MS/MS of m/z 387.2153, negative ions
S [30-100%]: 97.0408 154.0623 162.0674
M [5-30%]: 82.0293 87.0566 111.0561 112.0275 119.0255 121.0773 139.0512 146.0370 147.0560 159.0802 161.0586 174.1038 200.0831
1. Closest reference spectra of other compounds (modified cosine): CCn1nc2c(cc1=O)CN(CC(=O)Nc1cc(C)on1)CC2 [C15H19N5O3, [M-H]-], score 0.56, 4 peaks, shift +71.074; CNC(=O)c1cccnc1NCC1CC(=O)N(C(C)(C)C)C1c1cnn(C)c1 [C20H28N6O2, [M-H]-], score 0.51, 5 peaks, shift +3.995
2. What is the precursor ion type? [M-H]-
3. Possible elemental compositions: C19H28N6O3 (+0.7 ppm), C15H33FN2O8 (+1.2 ppm), C19H31ClF2N4 (+5.3 ppm); 64 CHNOPSFCl formulas within 10 ppm
4. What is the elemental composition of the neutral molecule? C19H28N6O3
5. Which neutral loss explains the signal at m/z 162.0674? C11H19N3O2
6. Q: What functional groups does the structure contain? lactam, pyrazole, pyrimidine
7. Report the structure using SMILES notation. Cn1cc(C2C(CNc3cc(=O)n(C)c(=O)n3C)CC(=O)N2C(C)(C)C)cn1
8. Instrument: Bruker timsTOF Pro 2
9. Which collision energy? 60 eV
10. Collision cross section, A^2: 196.5
